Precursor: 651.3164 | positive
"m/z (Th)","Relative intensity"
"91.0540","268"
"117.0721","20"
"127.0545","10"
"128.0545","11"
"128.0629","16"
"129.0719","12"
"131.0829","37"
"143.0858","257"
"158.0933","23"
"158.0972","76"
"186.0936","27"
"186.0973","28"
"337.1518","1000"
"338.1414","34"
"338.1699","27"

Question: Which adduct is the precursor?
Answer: [2M+Na]+
Question: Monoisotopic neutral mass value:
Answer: 314.1630
Question: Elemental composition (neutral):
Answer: C18H22N2O3
Question: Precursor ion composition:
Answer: C36H44N4NaO6+
Question: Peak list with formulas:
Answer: 337.1518 C18H22N2NaO3+; 143.0858 C11H11+; 91.0540 C7H7+
Question: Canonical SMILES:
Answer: CC(C)c1cc(C(=O)N2CCC(CO)(c3ccccc3)C2)no1
Question: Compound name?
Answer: {3-phenyl-1-[5-(propan-2-yl)-1,2-oxazole-3-carbonyl]pyrrolidin-3-yl}methanol
Question: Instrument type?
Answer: Bruker timsTOF Pro 2
Question: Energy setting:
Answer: 60 eV
Question: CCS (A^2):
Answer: 272.7
